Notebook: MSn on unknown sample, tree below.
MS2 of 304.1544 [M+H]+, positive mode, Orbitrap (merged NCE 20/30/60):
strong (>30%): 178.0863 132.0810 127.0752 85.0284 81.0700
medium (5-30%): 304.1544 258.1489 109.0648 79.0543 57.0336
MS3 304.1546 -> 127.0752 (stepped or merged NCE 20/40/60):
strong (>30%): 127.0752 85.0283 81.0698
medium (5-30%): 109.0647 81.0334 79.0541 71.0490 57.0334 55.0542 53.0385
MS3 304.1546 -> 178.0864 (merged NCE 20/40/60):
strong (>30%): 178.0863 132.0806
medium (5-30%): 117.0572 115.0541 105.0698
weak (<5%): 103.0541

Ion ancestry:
C17H22NO4+ -(C10H11NO2)-> C7H11O2+
C17H22NO4+ -(C7H10O2)-> C10H12NO2+
Question: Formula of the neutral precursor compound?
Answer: C17H21NO4
Question: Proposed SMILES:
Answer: O=C(O)C1c2ccccc2CCN1C(=O)CCC1CCCO1
